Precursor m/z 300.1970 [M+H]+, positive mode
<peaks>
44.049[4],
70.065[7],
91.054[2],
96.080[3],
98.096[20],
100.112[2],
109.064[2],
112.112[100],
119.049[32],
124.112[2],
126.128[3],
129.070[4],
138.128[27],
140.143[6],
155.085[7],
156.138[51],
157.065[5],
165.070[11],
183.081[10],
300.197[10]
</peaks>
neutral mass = 299.1885
candidate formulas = C12H25N7S (+1.7 ppm), C13H27F2NO4 (-3.6 ppm), C19H25NO2 (+4.0 ppm); 8 CHNOPSFCl formulas within 5 ppm
formula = C19H25NO2
fragments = 156.138 C9H18NO+, 138.128 C9H16N+, 112.112 C7H14N+
groups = alcohol, tertiary amine, benzene ring, piperidine
smiles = CC1CCN(CC(O)COc2ccc3ccccc3c2)CC1
instrument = Orbitrap ID-X
collision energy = NCE 45
